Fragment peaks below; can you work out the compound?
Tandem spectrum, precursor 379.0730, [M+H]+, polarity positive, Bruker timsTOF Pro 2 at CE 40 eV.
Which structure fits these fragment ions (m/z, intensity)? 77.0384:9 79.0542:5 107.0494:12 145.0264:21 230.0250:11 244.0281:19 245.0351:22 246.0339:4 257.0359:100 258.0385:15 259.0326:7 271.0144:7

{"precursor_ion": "C18H14F3N2O2S+", "formula": "C18H13F3N2O2S", "rdbe": "12", "smiles": "O=C(COc1ccccc1)Nc1ncc(Cc2ccc(F)c(F)c2F)s1"}
